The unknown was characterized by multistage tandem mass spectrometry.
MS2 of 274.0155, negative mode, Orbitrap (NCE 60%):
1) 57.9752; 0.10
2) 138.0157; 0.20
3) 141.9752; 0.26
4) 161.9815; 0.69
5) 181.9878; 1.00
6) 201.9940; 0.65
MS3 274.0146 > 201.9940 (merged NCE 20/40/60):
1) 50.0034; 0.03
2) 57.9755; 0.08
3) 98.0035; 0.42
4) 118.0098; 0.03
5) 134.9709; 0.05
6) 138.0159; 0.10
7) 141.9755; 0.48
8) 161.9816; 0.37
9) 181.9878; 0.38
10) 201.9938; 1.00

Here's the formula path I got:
C11H7F3NO2S- -(C3H4O2)-> C8H3F3NS-
- Which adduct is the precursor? [M-H]-
- State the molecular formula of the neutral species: C11H8F3NO2S
- Translate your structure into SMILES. O=C(O)CCc1nc2cc(C(F)(F)F)ccc2s1
